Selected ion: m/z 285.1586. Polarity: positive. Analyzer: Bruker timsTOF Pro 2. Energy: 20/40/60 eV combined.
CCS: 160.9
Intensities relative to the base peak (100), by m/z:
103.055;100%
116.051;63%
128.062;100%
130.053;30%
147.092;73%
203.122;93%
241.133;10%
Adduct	[M+H-CH3OH]+
Formula	C18H24N2O3
Groups	alcohol; methoxy; aniline nitrogen; benzene ring; piperidine; furan
Smiles	COCc1ccc(CNc2ccccc2N2CCC(O)CC2)o1
